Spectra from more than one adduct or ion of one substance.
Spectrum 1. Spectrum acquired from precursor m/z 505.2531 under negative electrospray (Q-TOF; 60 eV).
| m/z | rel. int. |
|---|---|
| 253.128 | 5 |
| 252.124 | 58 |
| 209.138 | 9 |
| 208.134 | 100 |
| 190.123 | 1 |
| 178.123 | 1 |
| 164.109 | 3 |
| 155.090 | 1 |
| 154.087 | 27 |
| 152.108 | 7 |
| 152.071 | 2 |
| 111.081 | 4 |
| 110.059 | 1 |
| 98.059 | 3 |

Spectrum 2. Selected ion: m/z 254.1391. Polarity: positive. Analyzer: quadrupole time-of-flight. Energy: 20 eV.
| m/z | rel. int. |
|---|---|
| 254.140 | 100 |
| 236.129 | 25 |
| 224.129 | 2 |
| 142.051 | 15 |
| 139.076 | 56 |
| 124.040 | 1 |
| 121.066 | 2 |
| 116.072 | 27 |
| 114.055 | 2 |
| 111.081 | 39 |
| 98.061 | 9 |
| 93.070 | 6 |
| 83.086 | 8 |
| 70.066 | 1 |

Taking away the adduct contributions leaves 253.1302 from 505.2531 as [2M-H]-, 253.1318 from 254.1391 as [M+H]+.
Q: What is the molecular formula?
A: C13H19NO4
Q: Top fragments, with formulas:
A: from the [M+H]+ precursor, 236.129 C13H18NO3+, 142.051 C6H8NO3+, 139.076 C8H11O2+, 116.072 C5H10NO2+, 111.081 C7H11O+
Q: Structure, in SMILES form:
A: O=C(O)C1CCN(C(=O)C23CCCC2OCC3)C1
Q: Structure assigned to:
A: rac-1-[(3aR,6aS)-hexahydro-2H-cyclopenta[b]furan-3a-carbonyl]pyrrolidine-3-carboxylic acid
